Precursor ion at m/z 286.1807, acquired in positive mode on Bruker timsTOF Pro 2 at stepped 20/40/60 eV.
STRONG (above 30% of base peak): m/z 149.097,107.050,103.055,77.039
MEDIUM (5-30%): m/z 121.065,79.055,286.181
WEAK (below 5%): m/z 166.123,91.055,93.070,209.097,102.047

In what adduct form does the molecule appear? [M+H]+. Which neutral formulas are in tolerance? C11H23N7S (-0.5 ppm), C18H23NO2 (+1.9 ppm), C12H25F2NO4 (-6.1 ppm), C15H27NO2S (-9.9 ppm); 13 CHNOPSFCl formulas within 10 ppm. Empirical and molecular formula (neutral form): C18H23NO2. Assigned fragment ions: 149.097 C10H13O+, 107.050 C7H7O+, 103.055 C8H7+. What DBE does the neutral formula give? 8. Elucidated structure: CC(C)Oc1cccc(CNC(CO)c2ccccc2)c1. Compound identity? 2-phenyl-2-({[3-(propan-2-yloxy)phenyl]methyl}amino)ethan-1-ol.
